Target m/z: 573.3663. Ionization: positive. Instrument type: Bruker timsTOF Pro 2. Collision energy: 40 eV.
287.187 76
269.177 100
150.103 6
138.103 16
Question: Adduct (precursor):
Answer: [2M+H]+
Question: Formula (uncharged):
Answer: C16H22N4O
Question: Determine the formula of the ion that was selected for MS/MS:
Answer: C32H45N8O2+
Question: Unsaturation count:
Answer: 8
Question: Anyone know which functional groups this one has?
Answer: alcohol, aniline nitrogen, benzene ring
Question: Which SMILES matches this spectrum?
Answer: Cc1ccc(CO)cc1NCc1nnc2n1CCCCC2
